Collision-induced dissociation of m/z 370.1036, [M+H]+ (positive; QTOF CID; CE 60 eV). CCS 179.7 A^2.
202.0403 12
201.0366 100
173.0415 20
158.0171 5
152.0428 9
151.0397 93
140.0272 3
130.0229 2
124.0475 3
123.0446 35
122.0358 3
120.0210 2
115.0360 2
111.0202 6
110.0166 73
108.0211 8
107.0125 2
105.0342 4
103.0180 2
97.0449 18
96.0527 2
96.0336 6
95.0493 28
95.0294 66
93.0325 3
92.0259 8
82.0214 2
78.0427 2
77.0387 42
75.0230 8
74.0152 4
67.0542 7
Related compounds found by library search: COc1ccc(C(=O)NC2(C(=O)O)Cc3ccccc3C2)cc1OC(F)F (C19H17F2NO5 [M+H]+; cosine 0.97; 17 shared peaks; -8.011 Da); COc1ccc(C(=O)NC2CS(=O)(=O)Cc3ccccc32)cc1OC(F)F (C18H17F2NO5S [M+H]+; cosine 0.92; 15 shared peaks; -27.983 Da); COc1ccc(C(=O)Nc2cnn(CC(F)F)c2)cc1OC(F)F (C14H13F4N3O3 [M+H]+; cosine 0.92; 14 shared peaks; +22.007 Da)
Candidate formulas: C16H17F2N3O3S (+1.2 ppm), C14H21ClFNO7 (-7.4 ppm), C17H16N5O3P (-7.5 ppm), C14H19N5O3S2 (+9.2 ppm); 123 CHNOPSFCl formulas within 10 ppm
Proposed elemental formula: C16H17F2N3O3S
Determine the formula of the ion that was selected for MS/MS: C16H18F2N3O3S+
Which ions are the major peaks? 151.0397 C8H7O3+; 140.0272 C5H6N3S+; 123.0446 C7H7O2+; 95.0493 C6H7O+; 77.0387 C6H5+; 75.0230 C6H3+
SMILES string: COc1ccc(C(=O)N2CCN(c3nccs3)CC2)cc1OC(F)F
State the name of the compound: 1-[3-(difluoromethoxy)-4-methoxybenzoyl]-4-(1,3-thiazol-2-yl)piperazine
